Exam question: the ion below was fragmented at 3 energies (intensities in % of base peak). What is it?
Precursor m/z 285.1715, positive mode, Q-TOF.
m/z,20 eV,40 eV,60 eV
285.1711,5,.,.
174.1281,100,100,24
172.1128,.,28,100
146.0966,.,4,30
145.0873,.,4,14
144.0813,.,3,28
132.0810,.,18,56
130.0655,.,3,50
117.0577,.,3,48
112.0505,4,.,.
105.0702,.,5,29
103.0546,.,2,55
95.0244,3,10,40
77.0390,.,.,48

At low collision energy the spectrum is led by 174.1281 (C12H16N+); at high energy, 172.1128 (C12H14N+) takes over.
Anyone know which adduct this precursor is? [M+H]+
Assign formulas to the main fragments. 174.1281 C12H16N+, 172.1128 C12H14N+, 146.0966 C10H12N+, 145.0873 C10H11N+, 144.0813 C10H10N+, 132.0810 C9H10N+, 130.0655 C9H8N+, 117.0577 C8H7N+
Molecular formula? C16H20N4O
Tentative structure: C1CCN(c2cccc(C(C)NC(=O)c3cc[nH]n3)c2)C1
